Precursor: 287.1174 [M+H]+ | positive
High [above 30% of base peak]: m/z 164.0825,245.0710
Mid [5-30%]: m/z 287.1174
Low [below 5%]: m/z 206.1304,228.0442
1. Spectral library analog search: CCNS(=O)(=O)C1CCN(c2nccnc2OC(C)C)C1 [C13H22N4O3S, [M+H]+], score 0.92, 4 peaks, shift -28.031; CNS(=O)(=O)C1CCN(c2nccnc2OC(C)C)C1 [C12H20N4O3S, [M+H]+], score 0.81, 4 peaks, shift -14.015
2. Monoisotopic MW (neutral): 286.1100
3. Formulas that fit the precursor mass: C11H18N4O3S (+0.6 ppm), C11H16ClFN6 (-2.7 ppm), C12H11FN8 (+3.7 ppm), C16H15FN2O2 (-5.7 ppm); 35 CHNOPSFCl formulas within 10 ppm
4. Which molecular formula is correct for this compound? C11H18N4O3S
5. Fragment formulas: 245.0710 C8H13N4O3S+, 164.0825 C8H10N3O+
6. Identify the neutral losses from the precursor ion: C3H6 (propene) to 245.0710
7. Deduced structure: CC(C)Oc1nccnc1N1CCC(S(N)(=O)=O)C1
8. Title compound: 1-[3-(propan-2-yloxy)pyrazin-2-yl]pyrrolidine-3-sulfonamide
9. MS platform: Bruker timsTOF Pro 2
10. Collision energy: 20 eV
11. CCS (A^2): 162.7
